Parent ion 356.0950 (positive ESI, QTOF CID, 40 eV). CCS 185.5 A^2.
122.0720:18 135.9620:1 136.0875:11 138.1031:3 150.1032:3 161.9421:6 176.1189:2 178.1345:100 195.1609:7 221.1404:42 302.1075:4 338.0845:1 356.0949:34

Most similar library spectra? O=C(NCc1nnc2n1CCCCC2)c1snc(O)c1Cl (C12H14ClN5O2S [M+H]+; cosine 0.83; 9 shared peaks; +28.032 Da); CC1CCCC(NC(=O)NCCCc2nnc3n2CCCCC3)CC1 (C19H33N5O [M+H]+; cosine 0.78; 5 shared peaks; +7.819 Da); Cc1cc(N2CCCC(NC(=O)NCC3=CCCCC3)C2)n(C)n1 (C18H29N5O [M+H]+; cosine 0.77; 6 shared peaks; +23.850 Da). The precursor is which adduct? [M+H]+. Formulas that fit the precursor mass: C9H21ClF3N5S2 (-0.5 ppm), C14H18ClN5O2S (+2.1 ppm), C12H17N7O2S2 (-2.2 ppm), C8H18F4N5O2PS (+6.3 ppm), C11H13F4N5O4 (-7.4 ppm); 105 CHNOPSFCl formulas within 10 ppm. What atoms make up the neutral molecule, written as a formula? C14H18ClN5O2S. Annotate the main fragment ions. 221.1404 C11H17N4O+, 178.1345 C10H16N3+, 122.0720 C6H8N3+. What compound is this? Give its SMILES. O=C(NCCCc1nnc2n1CCCCC2)c1snc(O)c1Cl.
